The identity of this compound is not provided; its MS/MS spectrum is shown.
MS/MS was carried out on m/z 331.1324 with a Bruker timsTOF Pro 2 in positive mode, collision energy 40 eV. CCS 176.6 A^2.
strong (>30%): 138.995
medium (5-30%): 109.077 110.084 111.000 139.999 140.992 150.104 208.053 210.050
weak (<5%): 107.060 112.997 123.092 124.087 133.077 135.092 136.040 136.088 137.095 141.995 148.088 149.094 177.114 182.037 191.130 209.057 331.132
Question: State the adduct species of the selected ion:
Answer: [M+H]+
Question: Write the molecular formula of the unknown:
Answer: C17H19ClN4O
Question: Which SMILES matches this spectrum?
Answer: Cc1cnc(C)c(N2CCN(C(=O)c3ccc(Cl)cc3)CC2)n1
